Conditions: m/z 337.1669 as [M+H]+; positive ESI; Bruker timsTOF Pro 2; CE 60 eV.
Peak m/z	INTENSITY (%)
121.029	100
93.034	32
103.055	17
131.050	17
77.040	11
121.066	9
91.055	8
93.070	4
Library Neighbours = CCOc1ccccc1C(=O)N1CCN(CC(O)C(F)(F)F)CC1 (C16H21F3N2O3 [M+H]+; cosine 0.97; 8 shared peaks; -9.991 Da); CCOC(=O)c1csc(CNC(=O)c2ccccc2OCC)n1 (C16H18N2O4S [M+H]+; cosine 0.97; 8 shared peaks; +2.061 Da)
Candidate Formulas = C11H22ClFN8O (+2.1 ppm), C9H21FN10OS (-2.5 ppm), C10H22FN8O2P (+2.6 ppm), C19H20N4O2 (+3.0 ppm), C10H23F3N4O5 (-7.2 ppm); 41 CHNOPSFCl formulas within 10 ppm
Formula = C19H20N4O2
Diagnostic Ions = 77.040 = phenyl
Smiles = CCOc1ccccc1C(=O)Nc1ccccc1-c1nncn1CC
Name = 2-ethoxy-N-[2-(4-ethyl-4H-1,2,4-triazol-3-yl)phenyl]benzamide
